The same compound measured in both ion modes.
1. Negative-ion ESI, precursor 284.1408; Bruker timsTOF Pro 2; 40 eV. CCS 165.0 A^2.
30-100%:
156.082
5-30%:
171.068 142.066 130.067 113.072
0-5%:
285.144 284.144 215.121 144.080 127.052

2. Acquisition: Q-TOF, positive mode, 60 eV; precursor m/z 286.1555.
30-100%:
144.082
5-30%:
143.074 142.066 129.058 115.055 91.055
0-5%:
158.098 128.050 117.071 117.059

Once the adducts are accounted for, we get 285.1481 from 284.1408 as [M-H]-; 285.1482 from 286.1555 as [M+H]+.
{"formula": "C16H19N3O2", "fragments": "from the [M-H]- precursor, 171.068 C11H9NO-; 156.082 C11H10N-; 142.066 C10H8N-; 130.067 C9H8N-; 113.072 C5H9N2O-", "smiles": "CCN1CN(C(=O)Cc2c[nH]c3c(C)cccc23)CC1=O"}
